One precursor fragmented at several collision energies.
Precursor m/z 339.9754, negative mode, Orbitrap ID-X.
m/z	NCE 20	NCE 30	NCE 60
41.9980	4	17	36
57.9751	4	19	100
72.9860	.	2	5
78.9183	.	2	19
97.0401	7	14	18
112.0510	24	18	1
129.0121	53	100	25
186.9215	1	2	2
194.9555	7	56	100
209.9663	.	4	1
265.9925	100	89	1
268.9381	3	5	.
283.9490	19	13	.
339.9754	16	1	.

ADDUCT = [M-H]-
FRAGMENTS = 283.9490 C9H7BrN3OS-, 129.0121 C4H5N2OS-, 97.0401 C4H5N2O-, 78.9183 Br-, 57.9751 CNS-, 41.9980 CNO-
FORMULA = C12H12BrN3O2S
SMILES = CCc1nnc(SCC(=O)Nc2cccc(Br)c2)o1
